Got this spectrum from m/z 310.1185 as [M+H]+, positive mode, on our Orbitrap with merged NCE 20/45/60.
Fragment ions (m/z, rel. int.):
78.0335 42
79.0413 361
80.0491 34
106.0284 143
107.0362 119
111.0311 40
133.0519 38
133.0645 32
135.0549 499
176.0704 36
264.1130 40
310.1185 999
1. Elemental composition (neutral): C17H15N3O3
2. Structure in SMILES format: COc1ccc(-c2cc(CNC(=O)c3ccncc3)no2)cc1
